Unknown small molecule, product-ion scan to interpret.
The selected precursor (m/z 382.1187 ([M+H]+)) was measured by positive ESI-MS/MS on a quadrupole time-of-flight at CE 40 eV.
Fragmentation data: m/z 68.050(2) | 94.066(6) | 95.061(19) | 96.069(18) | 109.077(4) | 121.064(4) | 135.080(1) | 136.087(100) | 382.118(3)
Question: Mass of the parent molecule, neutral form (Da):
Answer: 381.1105
Question: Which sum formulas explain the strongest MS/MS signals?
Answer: 136.087 C7H10N3+
Question: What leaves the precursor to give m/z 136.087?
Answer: C11H7ClN4O
Question: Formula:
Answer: C18H16ClN7O
Question: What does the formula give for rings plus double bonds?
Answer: 14
Question: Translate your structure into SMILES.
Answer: Cn1nc(C2CC2)nc1Cn1cnc2c(cnn2-c2cccc(Cl)c2)c1=O
